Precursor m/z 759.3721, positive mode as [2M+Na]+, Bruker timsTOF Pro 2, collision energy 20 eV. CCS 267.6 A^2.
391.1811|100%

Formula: C19H26F2N2O3
Precursor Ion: C38H52F4N4NaO6+
